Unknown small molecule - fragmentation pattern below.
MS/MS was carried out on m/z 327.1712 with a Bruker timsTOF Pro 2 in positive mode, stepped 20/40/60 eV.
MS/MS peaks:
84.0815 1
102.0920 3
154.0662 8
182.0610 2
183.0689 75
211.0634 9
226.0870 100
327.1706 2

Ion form [M+H]+; neutral M computed as 327.1712 - 1.0073 = 326.1639.
40 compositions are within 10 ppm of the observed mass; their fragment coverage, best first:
C19H22N2O3 +2.7 ppm, 100%
C11H26N4O5S +4.7 ppm, 96%
C12H19FN8O2 +7.4 ppm, 95%
C14H23ClN6O +5.3 ppm, 90%
Taking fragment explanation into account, C19H22N2O3 ranks highest (+2.7 ppm; RDBE 10).
Observed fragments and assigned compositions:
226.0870 C14H12NO2+, loss of C5H11NO
211.0634 C13H9NO2+, loss of C6H14NO
183.0689 C12H9NO+, loss of C7H14NO2
154.0662 C11H8N+, loss of C8H15NO3
102.0920 C5H12NO+, loss of C14H11NO2
Observed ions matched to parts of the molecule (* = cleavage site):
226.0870 *C(=O)c1ccccc1Nc1cccc(OC)c1
211.0634 *Oc1cccc(Nc2ccccc2C(*)=O)c1
183.0689 *Oc1cccc(Nc2ccccc2*)c1
102.0920 *N1CCC(O)CC1
We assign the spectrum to 1-{2-[(3-methoxyphenyl)amino]benzoyl}piperidin-4-ol, formula C19H22N2O3, SMILES C1(O)CCN(C(=O)c2ccccc2Nc2cccc(OC)c2)CC1.
